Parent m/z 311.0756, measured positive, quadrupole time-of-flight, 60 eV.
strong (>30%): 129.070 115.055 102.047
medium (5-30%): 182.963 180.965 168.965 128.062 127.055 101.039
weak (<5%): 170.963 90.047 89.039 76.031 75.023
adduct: [M+H]+
neutral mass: 310.0681
formula: C14H19BrN2O
precursor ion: C14H20BrN2O+
smiles: CNC(=O)CN(C)CC1(c2ccc(Br)cc2)CC1
